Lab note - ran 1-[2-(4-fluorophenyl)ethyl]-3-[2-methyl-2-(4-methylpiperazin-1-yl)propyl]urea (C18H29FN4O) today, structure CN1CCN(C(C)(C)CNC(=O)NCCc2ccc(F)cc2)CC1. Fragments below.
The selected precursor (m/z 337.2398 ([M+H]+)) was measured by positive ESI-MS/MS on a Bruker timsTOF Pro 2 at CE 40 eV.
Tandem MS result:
72.0812 0.64 C4H10N+; 99.0918 0.06 C5H11N2+; 101.1075 1.00 C5H13N2+; 103.0544 0.06 C8H7+; 123.0609 0.31 C8H8F+; 155.1548 0.03 C9H19N2+; 198.1608 0.10 C10H20N3O+; 237.1406 0.23 C13H18FN2O+
CCS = 176.4
